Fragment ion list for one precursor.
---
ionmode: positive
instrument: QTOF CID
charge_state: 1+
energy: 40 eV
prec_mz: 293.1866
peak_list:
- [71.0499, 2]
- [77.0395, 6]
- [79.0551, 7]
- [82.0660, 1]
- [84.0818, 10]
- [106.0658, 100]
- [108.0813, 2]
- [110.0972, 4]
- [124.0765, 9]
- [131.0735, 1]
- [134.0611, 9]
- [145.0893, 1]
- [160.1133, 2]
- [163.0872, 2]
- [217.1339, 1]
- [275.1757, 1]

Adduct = [M+H]+
Neutral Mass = 292.1787
Precursor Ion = C16H25N2O3+
Fragments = 134.0611 C8H8NO+, 124.0765 C7H10NO+, 106.0658 C7H8N+, 84.0818 C5H10N+, 79.0551 C6H7+
Formula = C16H24N2O3
Rdbe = 6
Groups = amide, methoxy, pyridine, morpholine
Smiles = CCc1ccnc(C(=O)N2CC(COC)OC(C)(C)C2)c1
